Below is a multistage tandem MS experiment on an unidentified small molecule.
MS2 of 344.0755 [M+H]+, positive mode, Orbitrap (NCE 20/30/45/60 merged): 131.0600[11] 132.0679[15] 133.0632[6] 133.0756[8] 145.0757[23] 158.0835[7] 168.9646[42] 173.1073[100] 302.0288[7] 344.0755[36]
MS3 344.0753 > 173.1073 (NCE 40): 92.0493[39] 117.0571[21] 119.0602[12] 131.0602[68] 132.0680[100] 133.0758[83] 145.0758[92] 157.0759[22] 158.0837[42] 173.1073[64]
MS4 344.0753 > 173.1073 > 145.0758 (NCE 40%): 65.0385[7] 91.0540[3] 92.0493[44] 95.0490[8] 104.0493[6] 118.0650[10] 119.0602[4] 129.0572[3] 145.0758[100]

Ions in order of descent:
C17H19BrN3+ -(C6H6BrN)-> C11H13N2+ -(C2H4)-> C9H9N2+
What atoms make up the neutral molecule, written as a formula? C17H18BrN3. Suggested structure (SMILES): c1cc(NCc2nc3ccccc3n2CCC)ccc1Br.
